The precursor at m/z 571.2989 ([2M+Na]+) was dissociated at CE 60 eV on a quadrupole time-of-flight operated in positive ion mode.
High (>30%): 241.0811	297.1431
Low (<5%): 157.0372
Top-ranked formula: C13H18N6O. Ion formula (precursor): C26H36N12NaO2+. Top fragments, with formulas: 297.1431 C13H18N6NaO+, 241.0811 C9H10N6NaO+. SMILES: CC(C)(C)n1nc(C(=O)Nc2nnc[nH]2)cc1C1CC1. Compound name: 1-tert-butyl-5-cyclopropyl-N-(4H-1,2,4-triazol-3-yl)-1H-pyrazole-3-carboxamide.
